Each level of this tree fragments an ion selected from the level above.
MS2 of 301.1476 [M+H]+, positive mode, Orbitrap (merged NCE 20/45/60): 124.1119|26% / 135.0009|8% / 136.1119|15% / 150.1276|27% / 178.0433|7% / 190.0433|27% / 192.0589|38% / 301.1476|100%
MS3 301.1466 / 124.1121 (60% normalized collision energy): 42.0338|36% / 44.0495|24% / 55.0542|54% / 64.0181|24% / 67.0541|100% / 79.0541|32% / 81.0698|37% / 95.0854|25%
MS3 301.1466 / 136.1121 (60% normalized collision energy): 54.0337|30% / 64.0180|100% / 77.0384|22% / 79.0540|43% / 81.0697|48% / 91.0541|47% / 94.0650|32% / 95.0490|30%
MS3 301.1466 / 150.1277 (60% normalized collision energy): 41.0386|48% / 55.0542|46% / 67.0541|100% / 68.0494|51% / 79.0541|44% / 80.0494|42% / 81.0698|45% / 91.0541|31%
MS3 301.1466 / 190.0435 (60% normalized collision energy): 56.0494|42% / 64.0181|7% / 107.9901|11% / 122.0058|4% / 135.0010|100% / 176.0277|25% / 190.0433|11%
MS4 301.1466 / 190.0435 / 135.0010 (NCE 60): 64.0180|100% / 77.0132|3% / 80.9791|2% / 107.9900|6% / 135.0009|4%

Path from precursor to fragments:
C16H21N4S+, minus C8H7N3S gives C8H14N+
C16H21N4S+, minus C7H7N3S gives C9H14N+
C16H21N4S+, minus C6H5N3S gives C10H16N+
C16H21N4S+, minus C7H13N gives C9H8N3S+, minus C3H5N gives C6H3N2S+
Question: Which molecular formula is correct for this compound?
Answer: C16H20N4S
Question: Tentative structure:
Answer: c1nc(N2CC(N3CC4CCCC4C3)C2)c2ccsc2n1
